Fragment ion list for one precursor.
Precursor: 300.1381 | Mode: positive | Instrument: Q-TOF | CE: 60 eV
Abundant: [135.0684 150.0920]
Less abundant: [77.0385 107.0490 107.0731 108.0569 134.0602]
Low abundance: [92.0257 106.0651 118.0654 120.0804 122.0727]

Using [M+H]+, the arithmetic 300.1381 - 1.0073 gives 299.1308 Da for M.
With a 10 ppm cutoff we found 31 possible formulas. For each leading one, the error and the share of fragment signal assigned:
C21H17NO -0.6 ppm, 100%
C11H15F2N7O +0.7 ppm, 100%
C13H21N3O3S +1.5 ppm, 100%
C14H14FN7 +4.5 ppm, 100%
Both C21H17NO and C13H21N3O3S rationalize the MS/MS pattern to the same extent, and the correct formula is C13H21N3O3S (+1.5 ppm, RDBE 5).
Fragment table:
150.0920 C9H12NO+, loss of C4H10N2O2S
135.0684 C8H9NO+, loss of C5H13N2O2S
134.0602 C8H8NO+, loss of C5H14N2O2S
107.0731 C7H9N+, loss of C6H13N2O3S
107.0490 C7H7O+, loss of C6H15N3O2S
106.0651 C7H8N+, loss of C6H14N2O3S
77.0385 C6H5+, loss of C7H17N3O3S; phenyl
Bond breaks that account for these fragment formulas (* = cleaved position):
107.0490 *c1cccc(OC)c1
77.0385 *c1cccc(*)c1
So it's COc1cccc(N2CCN(S(=O)(=O)N(C)C)CC2)c1, which fits C13H21N3O3S.
